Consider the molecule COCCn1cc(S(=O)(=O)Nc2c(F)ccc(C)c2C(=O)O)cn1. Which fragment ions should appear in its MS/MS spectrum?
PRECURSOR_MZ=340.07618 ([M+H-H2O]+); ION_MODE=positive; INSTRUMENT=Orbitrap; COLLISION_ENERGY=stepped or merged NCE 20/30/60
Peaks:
>30%: 244.08843 / 207.04405 / 189.03319 / 176.98989 / 162.04480 / 79.02126 / 59.04915 [C3H7O+]
